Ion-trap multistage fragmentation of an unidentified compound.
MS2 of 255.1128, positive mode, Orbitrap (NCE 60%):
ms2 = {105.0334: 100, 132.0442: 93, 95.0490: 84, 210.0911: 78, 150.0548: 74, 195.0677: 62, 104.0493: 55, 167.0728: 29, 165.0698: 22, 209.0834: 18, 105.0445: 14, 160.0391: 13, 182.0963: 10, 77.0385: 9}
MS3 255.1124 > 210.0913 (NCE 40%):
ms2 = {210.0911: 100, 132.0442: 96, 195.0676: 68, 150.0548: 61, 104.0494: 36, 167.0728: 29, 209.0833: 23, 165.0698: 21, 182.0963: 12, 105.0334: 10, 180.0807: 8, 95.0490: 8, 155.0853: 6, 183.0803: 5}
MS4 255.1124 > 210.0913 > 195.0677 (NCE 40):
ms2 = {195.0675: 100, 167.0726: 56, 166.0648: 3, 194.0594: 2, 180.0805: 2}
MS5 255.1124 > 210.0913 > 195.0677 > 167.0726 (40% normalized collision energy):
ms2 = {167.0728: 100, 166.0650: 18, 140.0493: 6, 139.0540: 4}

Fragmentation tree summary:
C15H15N2O2+ -(CH3NO)-> C14H12NO+ -(CH3)-> C13H9NO+ -(CO)-> C12H9N+
1. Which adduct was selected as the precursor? [M+H]+
2. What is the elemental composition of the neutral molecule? C15H14N2O2
3. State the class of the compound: Benzene and substituted derivatives / Benzophenones
4. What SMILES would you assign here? NC(=O)Cc1cccc(C(=O)c2ccccc2)c1N
5. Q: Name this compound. Nepafenac
